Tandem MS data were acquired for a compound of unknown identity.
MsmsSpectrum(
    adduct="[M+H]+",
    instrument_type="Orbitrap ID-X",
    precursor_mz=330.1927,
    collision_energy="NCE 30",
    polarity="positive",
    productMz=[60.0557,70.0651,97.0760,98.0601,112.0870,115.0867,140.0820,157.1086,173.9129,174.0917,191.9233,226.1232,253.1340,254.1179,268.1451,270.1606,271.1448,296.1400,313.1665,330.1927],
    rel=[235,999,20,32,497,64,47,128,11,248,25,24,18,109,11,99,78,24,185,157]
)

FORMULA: C17H23N5O2
SMILES: COc1cc(NC(=O)C(N)CCCN=C(N)N)cc2ccccc12
NAME: H-Arg-4MbetaNA
